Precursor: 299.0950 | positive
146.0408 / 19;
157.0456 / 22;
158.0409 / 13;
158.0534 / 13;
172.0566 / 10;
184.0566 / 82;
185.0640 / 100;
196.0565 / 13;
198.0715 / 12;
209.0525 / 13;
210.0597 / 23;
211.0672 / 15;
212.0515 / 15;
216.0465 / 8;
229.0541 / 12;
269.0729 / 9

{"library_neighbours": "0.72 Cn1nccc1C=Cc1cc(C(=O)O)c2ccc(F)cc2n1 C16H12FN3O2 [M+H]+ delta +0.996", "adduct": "[M+H]+", "formula": "C15H11FN4O2", "fragments": "184.0566 C12H7FN+, 172.0566 C11H7FN+, 158.0409 C10H5FN+, 157.0456 C11H6F+, 146.0408 C9H5FN+", "name": "7-fluoro-2-[2-(1-methyl-1H-1,2,3-triazol-5-yl)ethenyl]quinoline-4-carboxylic acid", "smiles": "Cn1nncc1C=Cc1cc(C(=O)O)c2ccc(F)cc2n1", "instrument": "Bruker timsTOF Pro 2", "collision_energy": "60 eV", "ccs": "174.9"}
